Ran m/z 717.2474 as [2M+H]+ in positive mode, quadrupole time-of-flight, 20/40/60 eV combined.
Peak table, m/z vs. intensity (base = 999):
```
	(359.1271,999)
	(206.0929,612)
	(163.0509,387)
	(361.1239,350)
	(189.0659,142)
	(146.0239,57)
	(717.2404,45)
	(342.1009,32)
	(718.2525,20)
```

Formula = C18H19ClN4O2
Groups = amide, secondary amine, urea, benzene ring, piperazine, aryl chloride
Smiles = NC(=O)Nc1cccc(C(=O)N2CCNCC2c2cccc(Cl)c2)c1
Name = {3-[2-(3-chlorophenyl)piperazine-1-carbonyl]phenyl}urea
